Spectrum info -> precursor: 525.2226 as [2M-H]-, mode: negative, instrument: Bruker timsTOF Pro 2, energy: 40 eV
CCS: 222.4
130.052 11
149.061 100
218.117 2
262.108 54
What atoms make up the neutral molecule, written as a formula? C14H17NO4
Report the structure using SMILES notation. O=C(O)C1COCCN1C(=O)CCc1ccccc1
